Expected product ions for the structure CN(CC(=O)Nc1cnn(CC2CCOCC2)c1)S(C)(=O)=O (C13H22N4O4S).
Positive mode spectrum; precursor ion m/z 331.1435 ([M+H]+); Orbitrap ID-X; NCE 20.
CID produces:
Abundant, 30-100% | 331.143 [C13H23N4O4S+]
Less abundant, 5-30% | 99.080 [C6H11O+] / 122.026 [C3H8NO2S+]
Low abundance, 0-5% | 44.049 [C2H6N+] / 157.100
